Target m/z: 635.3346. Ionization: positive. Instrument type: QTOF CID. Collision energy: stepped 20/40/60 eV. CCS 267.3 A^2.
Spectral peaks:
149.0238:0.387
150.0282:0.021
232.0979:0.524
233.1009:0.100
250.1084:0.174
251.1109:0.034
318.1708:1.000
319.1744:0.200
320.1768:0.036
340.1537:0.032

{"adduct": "[2M+H]+", "formula": "C18H23NO4", "smiles": "O=C(O)c1cccc(C(=O)N2CCC(OC3CCCC3)CC2)c1"}
